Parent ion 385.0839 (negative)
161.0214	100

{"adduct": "[M-H]-", "formula": "C17H17F3N2O3S", "smiles": "Cc1ccc(C(=O)NCC(=O)NCCOc2ccc(C(F)(F)F)cc2)s1", "instrument": "Bruker timsTOF Pro 2", "collision_energy": "20 eV", "ccs": "201.7"}
